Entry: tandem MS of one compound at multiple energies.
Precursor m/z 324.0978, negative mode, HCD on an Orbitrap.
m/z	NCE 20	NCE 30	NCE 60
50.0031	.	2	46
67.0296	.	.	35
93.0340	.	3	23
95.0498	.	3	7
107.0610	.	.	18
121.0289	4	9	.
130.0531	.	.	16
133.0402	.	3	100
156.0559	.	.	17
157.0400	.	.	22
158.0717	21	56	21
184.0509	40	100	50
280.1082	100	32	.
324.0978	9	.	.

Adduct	[M-H]-
Formula	C17H15N3O4
Smiles	Cc1ccc(CC(=O)Nc2cccc(-n3ccc(C(=O)O)n3)c2)o1
